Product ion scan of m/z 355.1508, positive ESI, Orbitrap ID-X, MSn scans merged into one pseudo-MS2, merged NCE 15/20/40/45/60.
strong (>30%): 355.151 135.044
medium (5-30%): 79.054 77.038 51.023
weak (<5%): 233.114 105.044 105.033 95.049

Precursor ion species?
[M+H]+
Write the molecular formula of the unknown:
C17H18N6O3
What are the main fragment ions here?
135.044 C8H7O2+; 105.033 C7H5O+; 95.049 C6H7O+; 79.054 C6H7+; 77.038 C6H5+
Precursor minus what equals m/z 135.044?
C9H12N6O
Common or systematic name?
N~2~-(1,3-benzodioxol-5-ylmethyl)-N~4~-(2-methoxyethyl)pteridine-2,4-diamine
Report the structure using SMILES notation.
COCCNc1nc(NCc2ccc3c(c2)OCO3)nc2nccnc12
